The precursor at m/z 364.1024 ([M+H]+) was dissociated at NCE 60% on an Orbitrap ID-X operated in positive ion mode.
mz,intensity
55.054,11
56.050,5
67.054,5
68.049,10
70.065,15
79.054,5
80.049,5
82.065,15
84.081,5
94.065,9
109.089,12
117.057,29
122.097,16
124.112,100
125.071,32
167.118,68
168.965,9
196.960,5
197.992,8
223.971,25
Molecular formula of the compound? C17H22BrN3O. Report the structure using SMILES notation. CC1CN(C2CC2)CC1NC(=O)N1Cc2ccc(Br)cc2C1. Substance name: 5-bromo-N-(1-cyclopropyl-4-methylpyrrolidin-3-yl)-2,3-dihydro-1H-isoindole-2-carboxamide.
